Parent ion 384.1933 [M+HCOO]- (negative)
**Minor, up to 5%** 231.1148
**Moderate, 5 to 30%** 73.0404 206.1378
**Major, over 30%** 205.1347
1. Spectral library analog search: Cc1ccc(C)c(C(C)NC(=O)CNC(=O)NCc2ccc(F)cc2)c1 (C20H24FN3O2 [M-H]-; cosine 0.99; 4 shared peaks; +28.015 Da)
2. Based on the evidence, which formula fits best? C20H25N3O2
3. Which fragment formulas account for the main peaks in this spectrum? 205.1347 C12H17N2O-, 73.0404 C2H5N2O-
4. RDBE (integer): 10
5. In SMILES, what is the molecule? N(CC(=O)NC(C)c1cc(C)ccc1C)C(=O)NCc1ccccc1
6. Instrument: Bruker timsTOF Pro 2
7. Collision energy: 40 eV
8. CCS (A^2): 195.5
